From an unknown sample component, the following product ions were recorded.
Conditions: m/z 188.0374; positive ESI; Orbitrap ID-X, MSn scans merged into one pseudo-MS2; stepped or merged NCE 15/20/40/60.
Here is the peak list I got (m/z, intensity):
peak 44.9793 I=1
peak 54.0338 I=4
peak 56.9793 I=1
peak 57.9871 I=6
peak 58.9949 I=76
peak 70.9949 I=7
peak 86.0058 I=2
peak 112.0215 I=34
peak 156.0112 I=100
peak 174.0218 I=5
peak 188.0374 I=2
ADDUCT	[M+H]+
FORMULA	C7H9NO3S
GROUPS	carboxylic acid, methoxy, thiazole
SMILES	COC(C)c1ncc(C(=O)O)s1
